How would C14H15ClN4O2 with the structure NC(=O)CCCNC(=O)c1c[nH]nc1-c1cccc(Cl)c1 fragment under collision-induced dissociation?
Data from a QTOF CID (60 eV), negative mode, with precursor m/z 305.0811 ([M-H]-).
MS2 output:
#mass,relative abundance,ion
148.0074,100,
202.0185,55,C10H5ClN3-
114.0338,49,
166.0409,43,C10H4N3-
177.0223,33,C9H6ClN2-
218.0104,31,
141.0445,25,
90.0346,23,
176.0125,23,
184.0504,16,C10H6N3O-
139.0296,14,C9H3N2-
138.0335,14,
232.0290,7,C11H7ClN3O-
177.0429,6,
118.0285,6,
168.0314,3,
CCS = 172.2
